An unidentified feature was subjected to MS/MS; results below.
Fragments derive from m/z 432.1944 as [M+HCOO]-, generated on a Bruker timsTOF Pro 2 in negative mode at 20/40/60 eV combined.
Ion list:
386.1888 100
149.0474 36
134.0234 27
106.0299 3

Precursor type [M+HCOO]-; M(neutral) = 432.1944 - 44.9982 = 387.1962 Da.
Taking C21H26FN3O3 from the 72 candidates at 10 ppm (+1.0 ppm error, RDBE 10).
Annotated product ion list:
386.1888 C21H25FN3O3-, loss of formic acid from the adduct (CH2O2)
134.0234 C7H4NO2-, loss of C15H23FN2O3
Here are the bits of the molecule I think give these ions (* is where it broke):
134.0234 *Oc1ccc(NC(*)=O)cc1
Formula C21H26FN3O3 - structure CC(=O)Nc1ccc(OCC(O)CN2CCN(c3ccc(F)cc3)CC2)cc1.
